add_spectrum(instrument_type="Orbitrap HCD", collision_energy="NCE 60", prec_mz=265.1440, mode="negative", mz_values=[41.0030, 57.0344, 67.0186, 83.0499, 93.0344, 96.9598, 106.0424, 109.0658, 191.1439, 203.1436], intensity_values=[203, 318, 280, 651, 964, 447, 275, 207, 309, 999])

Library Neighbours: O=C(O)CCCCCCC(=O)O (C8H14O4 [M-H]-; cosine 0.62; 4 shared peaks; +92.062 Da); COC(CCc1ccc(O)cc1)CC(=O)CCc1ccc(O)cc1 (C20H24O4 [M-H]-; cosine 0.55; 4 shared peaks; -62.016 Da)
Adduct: [M-H]-
Formula: C15H22O4
Fragments: 203.1436 C14H19O-, 191.1439 C13H19O-, 109.0658 C7H9O-, 106.0424 C7H6O-, 93.0344 C6H5O-, 83.0499 C5H7O-, 67.0186 C4H3O-, 57.0344 C3H5O-
Rdbe: 5
Class: Prenol lipids / Terpene lactones
Groups: lactone, alcohol
Smiles: CC1=C2CC3(C)C(C)CCCC3C(O)C2(O)OC1=O
Name: (4aR,5S)-9,9a-dihydroxy-3,4a,5-trimethyl-5,6,7,8,8a,9-hexahydro-4H-benzo[f][1]benzofuran-2-one
